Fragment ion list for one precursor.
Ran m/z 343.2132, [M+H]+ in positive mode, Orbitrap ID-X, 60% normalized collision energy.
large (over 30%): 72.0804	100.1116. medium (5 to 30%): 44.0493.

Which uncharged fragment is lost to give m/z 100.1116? C13H13N3O2
Provide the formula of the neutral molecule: C19H26N4O2
What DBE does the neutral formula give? 9
Which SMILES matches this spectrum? CCOC(=O)c1c(C)nc2n(CCN(CC)CC)c3ccccc3n12
